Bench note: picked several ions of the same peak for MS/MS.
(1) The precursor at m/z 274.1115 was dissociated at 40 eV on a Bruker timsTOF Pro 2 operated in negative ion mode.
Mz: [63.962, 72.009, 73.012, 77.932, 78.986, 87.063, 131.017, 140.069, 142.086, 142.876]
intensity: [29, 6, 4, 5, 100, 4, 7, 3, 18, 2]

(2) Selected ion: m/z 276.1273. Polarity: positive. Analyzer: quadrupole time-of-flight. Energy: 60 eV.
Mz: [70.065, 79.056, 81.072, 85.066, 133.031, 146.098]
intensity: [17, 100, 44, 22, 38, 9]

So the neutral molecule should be 275.1188 from 274.1115 as [M-H]-, 275.1200 from 276.1273 as [M+H]+.
FORMULA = C12H21NO4S
FRAGMENTS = from the [M-H]- precursor, 142.086 C7H12NO2-; 131.017 C5H7O2S-; 78.986 CH3O2S-; 72.009 C2H2NO2-; 63.962 O2S-
SMILES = CC1CC(C)C(C(=O)NC2(C)CCS(=O)(=O)C2)O1
NAME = 3,5-dimethyl-N-(3-methyl-1,1-dioxo-1lambda6-thiolan-3-yl)oxolane-2-carboxamide
